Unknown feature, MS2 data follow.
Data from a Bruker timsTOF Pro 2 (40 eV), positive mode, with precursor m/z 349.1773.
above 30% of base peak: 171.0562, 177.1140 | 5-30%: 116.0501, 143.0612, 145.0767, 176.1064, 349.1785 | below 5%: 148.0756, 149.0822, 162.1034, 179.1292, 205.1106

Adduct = [M+H]+
Formula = C19H20N6O
Groups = amide; aniline nitrogen; benzene ring; imidazole
Smiles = CCNc1cc2c(nn1)CCN(C(=O)c1cncn1-c1ccccc1)C2
